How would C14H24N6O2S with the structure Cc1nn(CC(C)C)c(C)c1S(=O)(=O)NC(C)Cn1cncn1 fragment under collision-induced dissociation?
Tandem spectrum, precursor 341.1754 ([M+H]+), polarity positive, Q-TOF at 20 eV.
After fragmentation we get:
153.1391 = 47
215.0855 = 999
217.0820 = 54
272.1431 = 128
341.1756 = 376
Collision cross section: 182.2
